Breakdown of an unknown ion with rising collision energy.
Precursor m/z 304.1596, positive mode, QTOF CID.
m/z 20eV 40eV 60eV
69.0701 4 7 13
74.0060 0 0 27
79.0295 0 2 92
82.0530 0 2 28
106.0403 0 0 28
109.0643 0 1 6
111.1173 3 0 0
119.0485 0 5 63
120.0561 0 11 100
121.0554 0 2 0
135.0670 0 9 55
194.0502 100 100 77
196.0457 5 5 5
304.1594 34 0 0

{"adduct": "[M+H]+", "formula": "C15H21N5S", "smiles": "Cn1c(SCC2CCCCCC2)nnc1-c1cnccn1"}
